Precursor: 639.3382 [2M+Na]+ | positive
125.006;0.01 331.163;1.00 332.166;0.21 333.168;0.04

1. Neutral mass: 308.1736
2. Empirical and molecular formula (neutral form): C16H24N2O4
3. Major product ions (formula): 331.163 C16H24N2NaO4+
4. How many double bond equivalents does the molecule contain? 6
5. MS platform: Bruker timsTOF Pro 2
6. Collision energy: 20/40/60 eV combined
7. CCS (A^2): 246.6
